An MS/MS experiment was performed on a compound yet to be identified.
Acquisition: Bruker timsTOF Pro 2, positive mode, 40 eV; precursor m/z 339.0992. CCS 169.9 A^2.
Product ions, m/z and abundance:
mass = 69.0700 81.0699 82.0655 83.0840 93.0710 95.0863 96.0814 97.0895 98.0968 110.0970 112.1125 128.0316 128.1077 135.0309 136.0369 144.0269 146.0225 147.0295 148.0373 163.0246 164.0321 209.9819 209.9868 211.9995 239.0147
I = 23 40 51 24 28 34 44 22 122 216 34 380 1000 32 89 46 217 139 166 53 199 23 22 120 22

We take [M+H]+, so the intact neutral weighs 339.0992 - 1.0073 = 338.0919 Da.
Of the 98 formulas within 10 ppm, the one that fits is C13H17F3N2O3S (+2.1 ppm, RDBE 5).
Interpreting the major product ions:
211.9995 C6H5F3NO2S+, loss of C7H13NO
148.0373 C6H5F3N+, loss of C7H13NO3S
128.1077 C7H14NO+, loss of C6H4F3NO2S
110.0970 C7H12N+, loss of C6H6F3NO3S
98.0968 C6H12N+, loss of C7H6F3NO3S
96.0814 C6H10N+, loss of C7H8F3NO3S
82.0655 C5H8N+, loss of C8H10F3NO3S
Formula C13H17F3N2O3S - structure CC1CCCN(S(=O)(=O)c2ccc(C(F)(F)F)nc2)C1CO.
